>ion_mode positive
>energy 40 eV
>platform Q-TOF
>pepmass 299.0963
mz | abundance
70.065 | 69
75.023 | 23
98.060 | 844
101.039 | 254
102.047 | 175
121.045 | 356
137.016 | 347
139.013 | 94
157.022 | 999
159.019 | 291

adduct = [M+H]+
formula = C14H16ClFN2O2
smiles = CC(NC(=O)C1CCCC(=O)N1)c1cc(Cl)ccc1F
